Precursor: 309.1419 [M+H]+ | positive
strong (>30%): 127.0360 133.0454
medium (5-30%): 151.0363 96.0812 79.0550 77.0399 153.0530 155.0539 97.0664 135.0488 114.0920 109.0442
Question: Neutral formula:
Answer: C16H18F2N2O2
Question: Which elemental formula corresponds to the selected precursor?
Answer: C16H19F2N2O2+
Question: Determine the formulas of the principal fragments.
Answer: 151.0363 C9H5F2+, 127.0360 C7H5F2+, 96.0812 C6H10N+
Question: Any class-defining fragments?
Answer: 109.0442 = fluorobenzyl
Question: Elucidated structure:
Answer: O=C(NC1CC2CCC1O2)NC1CC1c1ccc(F)cc1F
Question: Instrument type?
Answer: Bruker timsTOF Pro 2
Question: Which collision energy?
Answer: 60 eV
Question: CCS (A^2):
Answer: 168.2
